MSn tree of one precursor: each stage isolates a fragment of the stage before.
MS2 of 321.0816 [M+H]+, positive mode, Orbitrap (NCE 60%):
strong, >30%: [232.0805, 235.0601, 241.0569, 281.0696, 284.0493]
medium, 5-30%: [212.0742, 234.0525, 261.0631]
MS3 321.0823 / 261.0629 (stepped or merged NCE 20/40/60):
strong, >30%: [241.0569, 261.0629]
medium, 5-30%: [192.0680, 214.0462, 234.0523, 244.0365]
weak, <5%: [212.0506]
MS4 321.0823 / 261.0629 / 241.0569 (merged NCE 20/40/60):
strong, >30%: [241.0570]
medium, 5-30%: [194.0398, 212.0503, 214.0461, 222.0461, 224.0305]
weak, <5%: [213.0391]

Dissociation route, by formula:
C14H11F6N2+, minus F3H3 gives C14H8F3N2+, minus FH gives C14H7F2N2+
Formula	C14H10F6N2
Class	Benzene and substituted derivatives / Biphenyls and derivatives
Smiles	Nc1ccc(-c2ccc(N)cc2C(F)(F)F)c(C(F)(F)F)c1
